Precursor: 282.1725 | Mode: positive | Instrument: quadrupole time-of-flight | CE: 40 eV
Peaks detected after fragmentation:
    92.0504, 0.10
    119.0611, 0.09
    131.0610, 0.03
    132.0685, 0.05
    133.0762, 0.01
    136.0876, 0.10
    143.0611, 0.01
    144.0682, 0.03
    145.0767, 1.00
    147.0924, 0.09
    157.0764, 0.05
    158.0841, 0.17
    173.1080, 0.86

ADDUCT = [M+H]+
FORMULA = C16H19N5
FRAGMENTS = 173.1080 C11H13N2+, 158.0841 C10H10N2+, 157.0764 C10H9N2+, 147.0924 C9H11N2+, 145.0767 C9H9N2+, 136.0876 C7H10N3+, 132.0685 C8H8N2+, 119.0611 C7H7N2+
GROUPS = benzene ring, imidazole, pyrimidine
NAME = N-[1-(1-ethyl-1H-1,3-benzodiazol-2-yl)ethyl]-5-methylpyrimidin-2-amine
SMILES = CCn1c(C(C)Nc2ncc(C)cn2)nc2ccccc21
